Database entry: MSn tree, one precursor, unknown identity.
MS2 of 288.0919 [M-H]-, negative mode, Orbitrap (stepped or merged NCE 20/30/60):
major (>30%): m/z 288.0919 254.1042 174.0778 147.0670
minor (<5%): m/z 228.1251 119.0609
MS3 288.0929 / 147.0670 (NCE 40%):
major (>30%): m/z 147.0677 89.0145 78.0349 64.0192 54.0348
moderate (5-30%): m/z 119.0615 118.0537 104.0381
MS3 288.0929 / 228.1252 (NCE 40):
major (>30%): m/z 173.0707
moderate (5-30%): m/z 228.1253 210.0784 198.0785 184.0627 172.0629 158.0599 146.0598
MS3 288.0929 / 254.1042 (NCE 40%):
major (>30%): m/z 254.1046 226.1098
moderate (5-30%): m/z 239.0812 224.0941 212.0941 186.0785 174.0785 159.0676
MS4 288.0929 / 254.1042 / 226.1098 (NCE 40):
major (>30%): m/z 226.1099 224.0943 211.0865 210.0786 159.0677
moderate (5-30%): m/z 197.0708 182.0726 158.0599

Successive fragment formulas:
C13H14N5OS-, minus C6H7NOS gives C7H7N4-
C13H14N5OS-, minus COS gives C12H14N5-
C13H14N5OS-, minus H2S gives C13H12N5O-, minus CO gives C12H12N5-
formula: C13H15N5OS
smiles: Cc1nc(-c2ccnc(NC(=O)CC3CSC3)c2)n[nH]1
